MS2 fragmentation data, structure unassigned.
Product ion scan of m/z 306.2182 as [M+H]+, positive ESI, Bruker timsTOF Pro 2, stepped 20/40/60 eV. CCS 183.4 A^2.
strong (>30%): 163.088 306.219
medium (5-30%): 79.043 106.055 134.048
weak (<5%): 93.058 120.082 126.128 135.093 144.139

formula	C17H27N3O2
smiles	CCC(NC(=O)N1CC(C)(C)OC(C)(C)C1)c1ccncc1
name	2,2,6,6-tetramethyl-N-[1-(pyridin-4-yl)propyl]morpholine-4-carboxamide
